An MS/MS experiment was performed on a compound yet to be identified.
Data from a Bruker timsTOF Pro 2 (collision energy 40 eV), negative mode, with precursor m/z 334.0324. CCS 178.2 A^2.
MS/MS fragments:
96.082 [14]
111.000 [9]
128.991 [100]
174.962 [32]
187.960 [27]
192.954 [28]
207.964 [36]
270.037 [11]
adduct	[M-H]-
neutral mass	335.0394
precursor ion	C13H14ClFNO4S-
fragments	207.964 C6H4ClFNO2S-, 192.954 C6H3ClFO2S-, 174.962 C6H4ClO2S-, 128.991 C6H3ClF-, 111.000 C6H4Cl-, 96.082 C6H10N-
formula	C13H15ClFNO4S
rdbe	6
groups	carboxylic acid; sulfonamide; benzene ring; piperidine; aryl fluoride; aryl chloride
smiles	CC1CC(C(=O)O)CCN1S(=O)(=O)c1cccc(Cl)c1F
